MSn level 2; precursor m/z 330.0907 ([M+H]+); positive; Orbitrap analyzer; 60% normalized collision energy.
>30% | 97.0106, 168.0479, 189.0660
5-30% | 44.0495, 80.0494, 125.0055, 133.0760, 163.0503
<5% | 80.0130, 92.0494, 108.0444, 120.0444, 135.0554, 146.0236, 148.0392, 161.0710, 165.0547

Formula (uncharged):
C16H15N3O3S
Assigned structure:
O=C(Cc1cccs1)NCCn1nc(-c2ccco2)ccc1=O
